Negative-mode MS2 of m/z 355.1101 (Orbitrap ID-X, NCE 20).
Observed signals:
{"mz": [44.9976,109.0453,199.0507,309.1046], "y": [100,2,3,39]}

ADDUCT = [M+HCOO]-
NEUTRAL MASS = 310.1118
FORMULA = C18H15FN2O2
FRAGMENTS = 309.1046 C18H14FN2O2-
RDBE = 12
SMILES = O=C(Cc1ccc(F)cc1)NCc1ccc(-c2ccoc2)nc1
